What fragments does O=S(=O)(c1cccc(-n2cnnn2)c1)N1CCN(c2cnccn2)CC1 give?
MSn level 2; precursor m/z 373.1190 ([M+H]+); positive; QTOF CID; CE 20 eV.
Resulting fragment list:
Major, > 30 %: 345.1134 96.0561 [C4H6N3+]
Moderate, 5–30 %: 68.0499 [C4H6N+] 164.1055 69.0570 [C4H7N+] 163.0984 [C8H11N4+] 373.1206 [C15H17N8O2S+] 347.1125
Minor, ≤ 5 %: 121.0642 122.0709 [C6H8N3+] 109.0631
Ion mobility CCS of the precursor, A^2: 179.3
